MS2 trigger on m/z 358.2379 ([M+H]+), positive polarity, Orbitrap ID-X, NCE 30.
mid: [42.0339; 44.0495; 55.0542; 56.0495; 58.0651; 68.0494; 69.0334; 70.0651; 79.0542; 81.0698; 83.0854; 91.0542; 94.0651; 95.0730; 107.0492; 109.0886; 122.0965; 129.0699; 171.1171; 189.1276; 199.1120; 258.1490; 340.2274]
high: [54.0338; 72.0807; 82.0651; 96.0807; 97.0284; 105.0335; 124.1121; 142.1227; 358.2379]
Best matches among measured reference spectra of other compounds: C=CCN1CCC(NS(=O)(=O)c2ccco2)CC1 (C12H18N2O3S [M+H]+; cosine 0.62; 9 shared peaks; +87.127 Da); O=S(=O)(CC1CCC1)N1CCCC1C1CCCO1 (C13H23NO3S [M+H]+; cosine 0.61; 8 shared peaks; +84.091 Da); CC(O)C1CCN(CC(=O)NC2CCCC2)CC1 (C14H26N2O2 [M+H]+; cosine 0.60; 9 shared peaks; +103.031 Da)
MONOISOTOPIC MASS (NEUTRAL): 357.2304
Formula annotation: C22H31NO3
Groups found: ester, alcohol, tertiary amine, benzene ring, alkyne
Propose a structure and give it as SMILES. CCN(CC)CC#CCOC(=O)C(O)(c1ccccc1)C1CCCCC1
Which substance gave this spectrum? oxybutynin
